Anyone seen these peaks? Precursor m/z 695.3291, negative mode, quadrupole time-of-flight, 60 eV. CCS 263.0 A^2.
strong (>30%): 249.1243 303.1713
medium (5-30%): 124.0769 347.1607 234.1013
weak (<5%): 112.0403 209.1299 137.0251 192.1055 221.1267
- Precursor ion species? [2M-H]-
- what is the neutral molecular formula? C18H24N2O5
- Which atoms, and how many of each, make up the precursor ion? C36H47N4O10-
- Identify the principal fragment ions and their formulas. 303.1713 C17H23N2O3-, 249.1243 C13H17N2O3-, 124.0769 C7H10NO-
- Substructures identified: carboxylic acid; amide; lactam; furan
- Connectivity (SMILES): Cc1oc(CN(C)C(=O)C2CC(=O)N(C3CCCC3)C2)cc1C(=O)O
- Substance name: 5-{[1-(1-cyclopentyl-5-oxopyrrolidin-3-yl)-N-methylformamido]methyl}-2-methylfuran-3-carboxylic acid
